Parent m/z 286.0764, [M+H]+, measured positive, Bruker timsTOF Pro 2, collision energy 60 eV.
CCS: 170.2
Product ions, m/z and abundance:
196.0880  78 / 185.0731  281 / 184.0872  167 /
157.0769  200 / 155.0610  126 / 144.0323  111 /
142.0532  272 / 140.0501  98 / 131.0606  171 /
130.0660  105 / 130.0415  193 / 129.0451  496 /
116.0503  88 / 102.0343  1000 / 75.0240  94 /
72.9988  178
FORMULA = C13H11N5OS
SMILES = N#Cc1ccc(N2CCC(Sc3cnn[nH]3)C2=O)cc1
NAME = 4-[2-oxo-3-(1H-1,2,3-triazol-5-ylsulfanyl)pyrrolidin-1-yl]benzonitrile
